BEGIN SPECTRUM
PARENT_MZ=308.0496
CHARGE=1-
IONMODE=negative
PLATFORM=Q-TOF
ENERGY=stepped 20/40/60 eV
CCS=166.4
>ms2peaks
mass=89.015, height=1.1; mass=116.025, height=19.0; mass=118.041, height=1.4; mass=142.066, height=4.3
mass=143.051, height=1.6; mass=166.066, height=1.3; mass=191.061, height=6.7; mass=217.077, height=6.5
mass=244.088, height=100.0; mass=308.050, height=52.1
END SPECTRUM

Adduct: [M-H]-
Candidate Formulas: C16H11N3O2S (-1.0 ppm), C10H16ClF4NOS (-2.7 ppm), C8H15F3NO6P (-6.6 ppm), C7H18F2N3O2PS2 (+7.3 ppm), C8H15F4N3OS2 (-7.7 ppm); 68 CHNOPSFCl formulas within 10 ppm
Formula: C16H11N3O2S
Fragments: 116.025 C6H2N3-
Smiles: N#Cc1cccnc1NS(=O)(=O)c1cccc2ccccc12
Name: N-(3-cyanopyridin-2-yl)naphthalene-1-sulfonamide
